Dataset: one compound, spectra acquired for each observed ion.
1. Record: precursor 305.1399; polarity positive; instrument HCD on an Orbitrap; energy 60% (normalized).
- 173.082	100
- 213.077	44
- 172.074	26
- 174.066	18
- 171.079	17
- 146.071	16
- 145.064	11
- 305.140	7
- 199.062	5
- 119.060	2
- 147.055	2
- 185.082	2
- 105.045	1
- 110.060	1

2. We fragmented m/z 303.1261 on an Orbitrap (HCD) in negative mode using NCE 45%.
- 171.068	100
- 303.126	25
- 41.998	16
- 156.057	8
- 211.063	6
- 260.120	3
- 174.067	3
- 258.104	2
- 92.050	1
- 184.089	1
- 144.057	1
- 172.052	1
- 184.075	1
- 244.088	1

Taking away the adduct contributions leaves 304.1326 from 305.1399 as [M+H]+; 304.1334 from 303.1261 as [M-H]-.
{"formula": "C18H16N4O", "fragments": "from the [M+H]+ precursor, 213.077 C11H9N4O+; 199.062 C10H7N4O+; 173.082 C9H9N4+; 172.074 C9H8N4+", "smiles": "O=C(CCc1ccccc1)Nc1cnc(-c2cccnc2)nc1", "name": "3-PHENYL-N-[2-(PYRIDIN-3-YL)PYRIMIDIN-5-YL]PROPANAMIDE"}
